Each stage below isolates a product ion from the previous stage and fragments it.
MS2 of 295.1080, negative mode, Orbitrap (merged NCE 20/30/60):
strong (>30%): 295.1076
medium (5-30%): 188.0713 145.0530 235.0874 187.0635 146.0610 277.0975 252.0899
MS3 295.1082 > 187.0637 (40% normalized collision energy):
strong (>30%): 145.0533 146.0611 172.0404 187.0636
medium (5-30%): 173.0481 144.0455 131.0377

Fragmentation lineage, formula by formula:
C17H15N2O3- -(C6H6NO)-> C11H9NO2-
ADDUCT	[M-H]-
FORMULA	C17H16N2O3
SMILES	Cc1noc(C)c1-c1cc(O)cc(C(O)c2cccnc2)c1
NAME	OXFBD04
